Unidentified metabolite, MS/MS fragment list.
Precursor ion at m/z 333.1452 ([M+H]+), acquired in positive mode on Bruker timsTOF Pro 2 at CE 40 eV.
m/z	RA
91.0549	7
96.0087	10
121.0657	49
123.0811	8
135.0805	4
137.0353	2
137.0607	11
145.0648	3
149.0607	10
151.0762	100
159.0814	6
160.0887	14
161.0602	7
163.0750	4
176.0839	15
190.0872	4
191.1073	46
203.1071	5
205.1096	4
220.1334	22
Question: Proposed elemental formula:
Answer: C17H20N2O5
Question: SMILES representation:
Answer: COc1ccc(OC)c(C2CCCN2Cc2nc(C(=O)O)co2)c1
